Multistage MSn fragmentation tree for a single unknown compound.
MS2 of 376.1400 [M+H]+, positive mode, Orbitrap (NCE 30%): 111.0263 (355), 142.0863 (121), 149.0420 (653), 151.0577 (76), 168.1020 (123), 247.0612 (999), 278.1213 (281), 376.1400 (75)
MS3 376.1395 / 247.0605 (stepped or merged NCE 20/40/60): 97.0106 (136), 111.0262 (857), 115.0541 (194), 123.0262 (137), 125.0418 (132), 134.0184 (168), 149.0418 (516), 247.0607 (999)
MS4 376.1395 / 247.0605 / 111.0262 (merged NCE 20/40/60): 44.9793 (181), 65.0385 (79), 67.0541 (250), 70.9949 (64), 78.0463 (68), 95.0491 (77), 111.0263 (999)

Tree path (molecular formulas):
C20H26NO2S2+, minus C6H11NO2 gives C14H15S2+
FORMULA	C20H25NO2S2
CLASS	Piperidinecarboxylic acids and derivatives
NAME	tiagabine
SMILES	Cc1ccsc1C(=CCCN1CCCC(C(=O)O)C1)c1sccc1C
